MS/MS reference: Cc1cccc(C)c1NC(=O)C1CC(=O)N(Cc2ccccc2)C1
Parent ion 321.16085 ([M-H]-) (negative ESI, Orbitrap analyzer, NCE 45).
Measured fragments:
dominant [over 30%]: 120.08202 / 174.09277 / 202.08775
intermediate [5 to 30%]: 156.08211 / 170.09787 / 184.07716 / 188.07210 / 200.07216 / 321.16208
minor [up to 5%]: 41.99831 / 109.01702 / 146.06139 / 158.09776 / 160.07701 / 201.07997 / 303.15155
